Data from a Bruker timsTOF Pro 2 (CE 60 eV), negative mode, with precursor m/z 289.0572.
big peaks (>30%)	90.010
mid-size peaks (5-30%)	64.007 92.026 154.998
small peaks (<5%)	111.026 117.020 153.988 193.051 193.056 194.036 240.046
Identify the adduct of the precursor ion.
[M-H]-
Neutral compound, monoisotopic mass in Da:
290.0638
Parent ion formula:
C13H10FN4OS-
Main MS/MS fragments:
154.998 C7H4FOS-, 92.026 C4H2N3-, 90.010 C4N3-
Label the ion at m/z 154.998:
C7H4FOS-
Neutral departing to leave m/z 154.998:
C6H6N4
Give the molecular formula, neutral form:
C13H11FN4OS
Rings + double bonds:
10
Functional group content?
methoxy, nitrile, thioether, benzene ring, pyrimidine, aryl fluoride
Candidate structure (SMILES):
COc1ccc(CSc2ncc(C#N)c(N)n2)cc1F
